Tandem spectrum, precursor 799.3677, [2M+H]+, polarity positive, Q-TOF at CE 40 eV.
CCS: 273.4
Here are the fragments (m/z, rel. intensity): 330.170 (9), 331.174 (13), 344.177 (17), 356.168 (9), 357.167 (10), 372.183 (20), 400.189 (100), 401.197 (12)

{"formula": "C22H21N7O", "smiles": "O=C(Nc1ccc(Cc2nnn[nH]2)cc1)C1CCn2c(cnc2-c2ccccc2)C1"}
